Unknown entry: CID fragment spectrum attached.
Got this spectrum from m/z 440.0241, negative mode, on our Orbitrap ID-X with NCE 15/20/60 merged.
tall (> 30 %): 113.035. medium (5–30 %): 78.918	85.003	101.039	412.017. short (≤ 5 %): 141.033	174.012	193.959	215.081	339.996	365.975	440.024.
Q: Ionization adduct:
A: [M-H]-
Q: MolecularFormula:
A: C20H16BrN3O4
Q: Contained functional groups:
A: ester; imide; benzene ring; aryl bromide
Q: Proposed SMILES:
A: CCOC(=O)C1=NNC2(c3ccccc3)C(=O)N(c3cccc(Br)c3)C(=O)C12
